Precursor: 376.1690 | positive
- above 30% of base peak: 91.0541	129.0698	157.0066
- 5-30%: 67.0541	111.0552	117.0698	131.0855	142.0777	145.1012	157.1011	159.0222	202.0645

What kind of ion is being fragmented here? [M+H]+
Which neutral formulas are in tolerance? C19H25N3O3S (+0.2 ppm), C11H27ClFN7O2S (-0.6 ppm), C18H27ClFNO4 (+1.2 ppm), C14H25F4N3O2S (+3.6 ppm), C16H23F6NO2 (-4.2 ppm); 44 CHNOPSFCl formulas within 5 ppm
Elemental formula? C19H25N3O3S
Inferred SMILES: CN(C)S(=O)(=O)c1ccc(NCC2(c3ccccc3)CCOCC2)nc1
MS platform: Orbitrap ID-X
CE: NCE 45
